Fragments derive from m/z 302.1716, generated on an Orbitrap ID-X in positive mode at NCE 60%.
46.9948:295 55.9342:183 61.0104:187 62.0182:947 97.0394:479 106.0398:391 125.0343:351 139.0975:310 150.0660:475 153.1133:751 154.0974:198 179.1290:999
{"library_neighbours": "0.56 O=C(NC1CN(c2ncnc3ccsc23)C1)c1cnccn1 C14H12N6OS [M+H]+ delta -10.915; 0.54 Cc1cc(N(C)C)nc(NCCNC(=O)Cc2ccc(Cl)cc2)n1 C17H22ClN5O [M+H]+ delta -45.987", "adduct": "[M+H]+", "candidate_formulas": "C13H23N3O5 (+1.8 ppm), C10H24FN3O6 (-2.0 ppm), C14H19N7O (-2.6 ppm), C16H22F3NO (-3.4 ppm), C16H28ClNS (+4.1 ppm); 10 CHNOPSFCl formulas within 5 ppm", "formula": "C14H19N7O", "fragments": "179.1290 C9H15N4+; 153.1133 C7H13N4+; 150.0660 C7H8N3O+; 139.0975 C6H11N4+; 106.0398 C5H4N3+", "smiles": "CC1CN(C(=O)c2cn(CC3CCC3)nn2)c2ncnn2C1"}
